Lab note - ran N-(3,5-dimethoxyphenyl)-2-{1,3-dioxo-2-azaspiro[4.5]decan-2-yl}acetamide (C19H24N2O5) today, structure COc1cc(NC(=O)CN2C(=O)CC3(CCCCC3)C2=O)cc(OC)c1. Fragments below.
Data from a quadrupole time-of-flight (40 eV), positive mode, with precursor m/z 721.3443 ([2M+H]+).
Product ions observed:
ProductMz & Intensity \\
109.1040 & 41 \\
152.1086 & 68 \\
166.0892 & 32 \\
180.1023 & 505 \\
208.0960 & 396 \\
208.1028 & 71 \\
361.1774 & 1000 \\
Ion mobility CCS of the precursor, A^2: 266.7
